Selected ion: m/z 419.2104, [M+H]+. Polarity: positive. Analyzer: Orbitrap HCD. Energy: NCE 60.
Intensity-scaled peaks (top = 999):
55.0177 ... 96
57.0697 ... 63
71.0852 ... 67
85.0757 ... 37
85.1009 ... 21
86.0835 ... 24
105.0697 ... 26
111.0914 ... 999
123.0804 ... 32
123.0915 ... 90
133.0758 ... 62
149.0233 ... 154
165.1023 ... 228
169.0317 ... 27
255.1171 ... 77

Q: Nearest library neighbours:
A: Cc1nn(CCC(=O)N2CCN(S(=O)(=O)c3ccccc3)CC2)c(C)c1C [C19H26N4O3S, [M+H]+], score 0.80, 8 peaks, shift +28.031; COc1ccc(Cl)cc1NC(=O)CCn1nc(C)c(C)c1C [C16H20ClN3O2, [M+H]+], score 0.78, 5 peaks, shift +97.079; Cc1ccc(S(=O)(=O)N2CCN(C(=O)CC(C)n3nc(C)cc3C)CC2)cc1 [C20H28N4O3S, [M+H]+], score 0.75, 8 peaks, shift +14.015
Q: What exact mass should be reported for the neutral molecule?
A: 418.2039
Q: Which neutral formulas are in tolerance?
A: C22H23FN8 (+0.4 ppm), C15H33Cl2FN6O2 (+1.2 ppm), C21H30N4O3S (-1.8 ppm), C19H29F3N4OS (+4.1 ppm), C17H26N10OS (+4.7 ppm); 61 CHNOPSFCl formulas within 5 ppm
Q: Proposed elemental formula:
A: C21H30N4O3S
Q: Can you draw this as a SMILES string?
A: Cc1ccc(S(=O)(=O)N2CCN(C(=O)CCn3nc(C)c(C)c3C)CC2)cc1C
Q: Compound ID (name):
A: 1-[(3,4-dimethylphenyl)sulfonyl]-4-[3-(3,4,5-trimethyl-1H-pyrazol-1-yl)propanoyl]piperazine
